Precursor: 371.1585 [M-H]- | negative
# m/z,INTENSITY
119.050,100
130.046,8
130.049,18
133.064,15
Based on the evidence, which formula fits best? C18H23F3N2O3
Sum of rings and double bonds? 7
Structure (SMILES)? C1CC(OC)(C(F)(F)F)CCN1C(=O)NC(C)C1COc2ccccc21
MS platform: Bruker timsTOF Pro 2
Which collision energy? 60 eV
CCS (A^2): 184.7
